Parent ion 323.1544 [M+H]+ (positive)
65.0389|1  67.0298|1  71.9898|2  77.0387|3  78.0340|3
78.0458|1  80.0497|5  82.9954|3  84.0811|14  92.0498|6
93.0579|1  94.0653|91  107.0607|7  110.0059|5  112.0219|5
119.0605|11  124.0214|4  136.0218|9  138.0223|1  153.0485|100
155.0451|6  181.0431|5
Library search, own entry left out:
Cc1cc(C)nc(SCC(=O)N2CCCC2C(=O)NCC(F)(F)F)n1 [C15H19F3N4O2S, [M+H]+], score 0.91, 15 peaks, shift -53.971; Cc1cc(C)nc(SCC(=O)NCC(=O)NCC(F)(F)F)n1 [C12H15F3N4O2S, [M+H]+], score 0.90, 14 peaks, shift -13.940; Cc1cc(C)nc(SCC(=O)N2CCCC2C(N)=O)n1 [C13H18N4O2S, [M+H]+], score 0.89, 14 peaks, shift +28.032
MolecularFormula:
C15H22N4O2S
For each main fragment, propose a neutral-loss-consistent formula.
181.0431 C8H9N2OS+; 153.0485 C7H9N2S+; 136.0218 C7H6NS+; 119.0605 C7H7N2+; 107.0607 C6H7N2+; 94.0653 C6H8N+; 92.0498 C6H6N+; 84.0811 C5H10N+
Can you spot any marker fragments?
84.0811 = tetrahydropyridinium (piperidine type)
Any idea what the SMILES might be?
c1(SCC(=O)N2CCCCC2C(=O)NC)nc(C)cc(C)n1
Which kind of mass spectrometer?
Bruker timsTOF Pro 2
Collision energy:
60 eV
CCS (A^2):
173.7
